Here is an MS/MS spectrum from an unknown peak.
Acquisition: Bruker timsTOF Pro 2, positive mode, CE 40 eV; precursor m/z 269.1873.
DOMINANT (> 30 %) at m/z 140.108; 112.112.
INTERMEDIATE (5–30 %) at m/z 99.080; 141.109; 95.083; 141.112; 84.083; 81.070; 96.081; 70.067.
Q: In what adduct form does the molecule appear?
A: [M+H]+
Q: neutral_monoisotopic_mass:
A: 268.1787
Q: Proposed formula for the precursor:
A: C14H25N2O3+
Q: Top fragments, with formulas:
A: 140.108 C8H14NO+, 112.112 C7H14N+, 99.080 C6H11O+, 96.081 C6H10N+, 81.070 C6H9+
Q: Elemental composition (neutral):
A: C14H24N2O3
Q: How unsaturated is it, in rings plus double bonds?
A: 4
Q: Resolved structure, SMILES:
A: O=C(CN1CCCCCCC1=O)NCC1CCCO1
